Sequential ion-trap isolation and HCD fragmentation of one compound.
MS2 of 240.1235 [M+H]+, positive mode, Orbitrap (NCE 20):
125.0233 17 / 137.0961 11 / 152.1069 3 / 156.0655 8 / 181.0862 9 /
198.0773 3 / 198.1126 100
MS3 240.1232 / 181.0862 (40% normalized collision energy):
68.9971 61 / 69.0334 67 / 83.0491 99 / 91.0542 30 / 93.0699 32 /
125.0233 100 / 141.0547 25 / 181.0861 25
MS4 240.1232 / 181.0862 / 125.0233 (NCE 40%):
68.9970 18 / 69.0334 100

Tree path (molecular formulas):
C12H18NO4+, minus C2H5NO gives C10H13O3+, minus C4H8 gives C6H5O3+
Empirical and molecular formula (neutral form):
C12H17NO4
Top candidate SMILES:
COc1cc(C(NC(C)=O)C(C)C)oc(=O)c1
Compound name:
Campyrone C
In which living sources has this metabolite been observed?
Aspergillus niger
